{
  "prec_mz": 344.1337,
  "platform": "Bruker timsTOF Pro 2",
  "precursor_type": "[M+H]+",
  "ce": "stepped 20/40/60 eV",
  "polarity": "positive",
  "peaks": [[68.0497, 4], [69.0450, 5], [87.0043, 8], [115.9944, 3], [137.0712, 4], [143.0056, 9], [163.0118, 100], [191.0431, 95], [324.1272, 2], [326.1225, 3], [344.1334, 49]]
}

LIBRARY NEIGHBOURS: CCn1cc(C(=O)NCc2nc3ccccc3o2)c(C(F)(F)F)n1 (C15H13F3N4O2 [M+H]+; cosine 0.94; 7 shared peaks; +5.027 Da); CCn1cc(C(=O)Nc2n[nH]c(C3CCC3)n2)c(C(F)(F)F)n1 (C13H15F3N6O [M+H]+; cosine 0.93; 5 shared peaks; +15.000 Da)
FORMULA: C14H16F3N5O2
PRECURSOR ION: C14H17F3N5O2+
RDBE: 8
SMILES: CCn1cc(C(=O)NC2CC(O)C2n2cccn2)c(C(F)(F)F)n1
